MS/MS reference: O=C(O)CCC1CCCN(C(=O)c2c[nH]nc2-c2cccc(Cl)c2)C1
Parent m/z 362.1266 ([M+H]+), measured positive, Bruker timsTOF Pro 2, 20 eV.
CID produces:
140.108 5 C8H14NO+
158.118 17 C8H16NO2+
205.017 100 C10H6ClN2O+
344.117 2 C18H19ClN3O2+
362.128 49 C18H21ClN3O3+
